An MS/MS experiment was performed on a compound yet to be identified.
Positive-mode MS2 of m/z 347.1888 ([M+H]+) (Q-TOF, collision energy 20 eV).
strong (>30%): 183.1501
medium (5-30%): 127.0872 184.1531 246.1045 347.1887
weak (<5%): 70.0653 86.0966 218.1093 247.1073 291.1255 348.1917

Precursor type [M+H]+; M(neutral) = 347.1888 - 1.0073 = 346.1815 Da.
42 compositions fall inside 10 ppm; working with C18H23FN4O2 (+2.9 ppm; RDBE 9).
Consistent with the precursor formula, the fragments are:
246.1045 C13H13FN3O+, loss of C5H11NO
183.1501 C10H19N2O+, loss of C8H5FN2O
127.0872 C6H11N2O+, loss of C12H13FN2O
86.0966 C5H12N+, loss of C13H12FN3O2
Annotated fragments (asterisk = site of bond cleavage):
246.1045 *C1CCCN1Cc1nc(-c2ccccc2F)no1
183.1501 *CN1CCCC1C(=O)NC(C)(C)C
127.0872 *CN1CCCC1C(=O)N*
86.0966 *CN1CCCC1*
Our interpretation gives N-tert-butyl-1-{[3-(2-fluorophenyl)-1,2,4-oxadiazol-5-yl]methyl}pyrrolidine-2-carboxamide (C18H23FN4O2): CC(C)(C)NC(=O)C1CCCN1Cc1nc(-c2ccccc2F)no1
